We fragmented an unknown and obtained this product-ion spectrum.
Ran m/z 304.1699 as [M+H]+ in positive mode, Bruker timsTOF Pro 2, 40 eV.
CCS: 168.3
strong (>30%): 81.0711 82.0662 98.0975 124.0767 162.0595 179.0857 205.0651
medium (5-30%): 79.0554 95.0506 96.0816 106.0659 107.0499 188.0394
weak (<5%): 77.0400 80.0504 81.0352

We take [M+H]+, so the intact neutral weighs 304.1699 - 1.0073 = 303.1626 Da.
19 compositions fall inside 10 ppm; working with C13H25N3O3S (+3.2 ppm; RDBE 3).
Main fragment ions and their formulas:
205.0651 C7H13N2O3S+, loss of C6H13N
179.0857 C6H15N2O2S+, loss of C7H11NO
98.0975 C6H12N+, loss of C7H14N2O3S
82.0662 C5H8N+, loss of C8H18N2O3S
81.0711 C6H9+, loss of C7H17N3O3S
Which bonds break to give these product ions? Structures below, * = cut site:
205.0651 *C(=O)N1CCC(CS(N)(=O)=O)CC1
179.0857 *N1CCC(CS(N)(=O)=O)CC1
98.0975 *NC(CC)CC=C
81.0711 *C(CC)CC=C
Record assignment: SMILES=C=CCC(CC)NC(=O)N1CCC(CS(N)(=O)=O)CC1; formula=C13H25N3O3S
